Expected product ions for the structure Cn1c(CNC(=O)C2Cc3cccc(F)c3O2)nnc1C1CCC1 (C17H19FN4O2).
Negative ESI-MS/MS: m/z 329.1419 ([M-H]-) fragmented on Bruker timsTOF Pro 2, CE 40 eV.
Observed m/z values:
111.024 78
111.027 23
124.033 25
135.026 24
137.041 999
177.077 24
301.110 286
329.146 22
